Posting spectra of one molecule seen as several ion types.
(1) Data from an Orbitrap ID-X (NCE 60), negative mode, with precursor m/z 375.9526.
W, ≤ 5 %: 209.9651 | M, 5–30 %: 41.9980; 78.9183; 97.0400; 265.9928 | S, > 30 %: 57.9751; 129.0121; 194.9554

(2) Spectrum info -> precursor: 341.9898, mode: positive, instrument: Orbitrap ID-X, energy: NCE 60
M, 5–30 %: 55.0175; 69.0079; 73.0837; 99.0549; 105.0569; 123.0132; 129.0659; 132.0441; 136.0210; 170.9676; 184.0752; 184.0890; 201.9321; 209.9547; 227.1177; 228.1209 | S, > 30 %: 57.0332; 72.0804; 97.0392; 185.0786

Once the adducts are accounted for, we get 340.9832 from 375.9526 as [M+Cl]-; 340.9825 from 341.9898 as [M+H]+.
FORMULA	C12H12BrN3O2S
FRAGMENTS	from the [M+Cl]- precursor, 78.9183 Br-; 57.9751 CNS-; 41.9980 CNO-
SMILES	CCc1nnc(SCC(=O)Nc2cccc(Br)c2)o1
